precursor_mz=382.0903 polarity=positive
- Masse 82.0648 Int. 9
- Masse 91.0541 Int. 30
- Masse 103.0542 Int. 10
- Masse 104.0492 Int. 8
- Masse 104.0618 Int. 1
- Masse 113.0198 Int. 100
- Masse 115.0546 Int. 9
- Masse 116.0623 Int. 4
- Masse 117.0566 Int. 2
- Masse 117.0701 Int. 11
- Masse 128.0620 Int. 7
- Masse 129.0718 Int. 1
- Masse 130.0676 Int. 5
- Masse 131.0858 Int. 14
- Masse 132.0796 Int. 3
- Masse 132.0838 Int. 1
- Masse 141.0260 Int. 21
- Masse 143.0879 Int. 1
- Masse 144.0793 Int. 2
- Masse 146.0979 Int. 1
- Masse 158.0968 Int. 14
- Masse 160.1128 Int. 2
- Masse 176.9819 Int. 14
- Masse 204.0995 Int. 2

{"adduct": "[M+H]+", "neutral_mass": "381.0846", "formula": "C18H17F2NO4S", "fragments": "176.9819 C6H3F2O2S+; 158.0968 C11H12N+; 131.0858 C10H11+; 117.0701 C9H9+; 115.0546 C9H7+; 113.0198 C6H3F2+; 103.0542 C8H7+; 91.0541 C7H7+", "smiles": "O=C(O)C1(c2ccccc2)CCN(S(=O)(=O)c2ccc(F)c(F)c2)CC1", "name": "1-(3,4-difluorobenzenesulfonyl)-4-phenylpiperidine-4-carboxylic acid", "instrument": "Bruker timsTOF Pro 2", "collision_energy": "60 eV", "ccs": "182.3"}
